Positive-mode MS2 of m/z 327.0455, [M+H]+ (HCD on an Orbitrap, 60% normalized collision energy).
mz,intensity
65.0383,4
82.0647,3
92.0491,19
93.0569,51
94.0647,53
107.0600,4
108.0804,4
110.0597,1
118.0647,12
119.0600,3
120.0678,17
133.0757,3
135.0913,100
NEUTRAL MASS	326.0395
PRECURSOR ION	C13H15N2O4S2+
FRAGMENTS	135.0913 C8H11N2+, 133.0757 C8H9N2+, 120.0678 C7H8N2+, 118.0647 C8H8N+, 107.0600 C6H7N2+, 94.0647 C6H8N+, 93.0569 C6H7N+, 92.0491 C6H6N+
FORMULA	C13H14N2O4S2
RDBE	8
GROUPS	carboxylic acid, sulfonamide, pyridine, thiophene
SMILES	CC(C(=O)O)N(Cc1cccnc1)S(=O)(=O)c1ccsc1
